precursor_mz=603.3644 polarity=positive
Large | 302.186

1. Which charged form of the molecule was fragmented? [2M+H]+
2. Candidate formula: C17H23N3O2
3. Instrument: Bruker timsTOF Pro 2
4. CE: 20 eV
5. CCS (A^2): 245.3
